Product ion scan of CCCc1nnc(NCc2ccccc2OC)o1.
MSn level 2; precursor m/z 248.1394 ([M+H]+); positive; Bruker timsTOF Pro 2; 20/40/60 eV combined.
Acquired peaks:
91.0554 95
93.0709 7
121.0659 100
248.1403 5
CCS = 156.7
